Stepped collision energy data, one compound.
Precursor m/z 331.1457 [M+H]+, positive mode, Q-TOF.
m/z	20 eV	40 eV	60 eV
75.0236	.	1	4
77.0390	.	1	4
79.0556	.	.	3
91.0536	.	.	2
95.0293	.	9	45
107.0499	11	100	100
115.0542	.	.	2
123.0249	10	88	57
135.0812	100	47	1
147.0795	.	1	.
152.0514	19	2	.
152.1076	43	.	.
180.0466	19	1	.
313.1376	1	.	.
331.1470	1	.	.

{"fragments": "180.0466 C9H7FNO2+; 152.0514 C8H7FNO+; 123.0249 C7H4FO+; 95.0293 C6H4F+", "formula": "C18H19FN2O3", "smiles": "CC(Cc1ccc(O)cc1)NC(=O)CNC(=O)c1cccc(F)c1"}
